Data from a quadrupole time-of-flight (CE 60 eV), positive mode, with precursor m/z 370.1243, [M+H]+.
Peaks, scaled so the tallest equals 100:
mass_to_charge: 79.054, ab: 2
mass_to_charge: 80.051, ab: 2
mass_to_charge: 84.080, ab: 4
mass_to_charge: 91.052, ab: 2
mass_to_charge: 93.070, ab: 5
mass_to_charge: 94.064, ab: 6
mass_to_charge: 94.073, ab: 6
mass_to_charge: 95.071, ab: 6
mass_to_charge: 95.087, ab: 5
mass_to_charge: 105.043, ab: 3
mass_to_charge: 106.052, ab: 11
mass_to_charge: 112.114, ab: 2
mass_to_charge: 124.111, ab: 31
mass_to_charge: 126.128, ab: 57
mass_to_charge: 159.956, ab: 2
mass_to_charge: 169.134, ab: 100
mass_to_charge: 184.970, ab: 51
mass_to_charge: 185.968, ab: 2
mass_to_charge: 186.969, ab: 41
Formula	C15H24BrN5O
Name	3-[1-(5-bromopyrimidin-2-yl)ethyl]-1-[(1-methylazepan-3-yl)methyl]urea
Smiles	CC(NC(=O)NCC1CCCCN(C)C1)c1ncc(Br)cn1
